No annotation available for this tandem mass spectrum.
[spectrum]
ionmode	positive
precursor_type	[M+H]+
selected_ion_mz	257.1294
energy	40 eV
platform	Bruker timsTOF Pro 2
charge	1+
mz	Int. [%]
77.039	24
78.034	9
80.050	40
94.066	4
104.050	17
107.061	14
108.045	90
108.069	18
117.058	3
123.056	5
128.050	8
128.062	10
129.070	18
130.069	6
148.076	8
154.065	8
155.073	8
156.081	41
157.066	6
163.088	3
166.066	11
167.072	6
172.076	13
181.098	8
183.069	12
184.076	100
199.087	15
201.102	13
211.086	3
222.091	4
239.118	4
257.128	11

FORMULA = C15H16N2O2
RDBE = 9
GROUPS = amide; benzene ring; pyridine
SMILES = CCC(=O)NCc1ccc(Oc2ccccc2)nc1
